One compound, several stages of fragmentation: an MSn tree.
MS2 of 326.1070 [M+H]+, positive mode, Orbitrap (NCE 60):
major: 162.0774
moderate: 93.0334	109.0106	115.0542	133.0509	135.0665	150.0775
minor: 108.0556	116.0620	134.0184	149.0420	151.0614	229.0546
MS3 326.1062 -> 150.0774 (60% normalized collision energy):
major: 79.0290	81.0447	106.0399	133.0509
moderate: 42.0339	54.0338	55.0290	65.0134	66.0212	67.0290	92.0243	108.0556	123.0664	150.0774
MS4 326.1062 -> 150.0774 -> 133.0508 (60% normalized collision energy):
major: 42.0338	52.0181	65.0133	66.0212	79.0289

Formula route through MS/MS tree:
C16H16N5OS+ -(C10H8OS)-> C6H8N5+ -(H3N)-> C6H5N4+
- Give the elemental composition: C16H15N5OS
- Structural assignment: Cn1cnc2c(NCC(c3ccsc3)c3ccco3)ncnc21
